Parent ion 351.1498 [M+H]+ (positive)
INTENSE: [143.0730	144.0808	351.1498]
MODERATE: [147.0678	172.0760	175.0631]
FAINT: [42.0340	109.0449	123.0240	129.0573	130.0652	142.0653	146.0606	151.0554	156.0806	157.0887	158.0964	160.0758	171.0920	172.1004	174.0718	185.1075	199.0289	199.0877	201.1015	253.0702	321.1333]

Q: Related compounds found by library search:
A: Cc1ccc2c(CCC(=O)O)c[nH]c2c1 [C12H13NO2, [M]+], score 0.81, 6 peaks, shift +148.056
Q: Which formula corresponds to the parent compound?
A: C21H19FN2O2
Q: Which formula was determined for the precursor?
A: C21H20FN2O2+
Q: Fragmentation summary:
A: 175.0631 C10H9NO2+, 172.0760 C11H10NO+, 147.0678 C9H9NO+, 144.0808 C10H10N+, 143.0730 C10H9N+, 142.0653 C10H8N+, 129.0573 C9H7N+, 123.0240 C7H4FO+
Q: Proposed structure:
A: Cc1cc(C(=O)N2CCC(O)(c3ccc(F)cc3)C2)c2ccccc2n1
Q: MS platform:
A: Orbitrap ID-X
Q: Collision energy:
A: NCE 20/60 merged
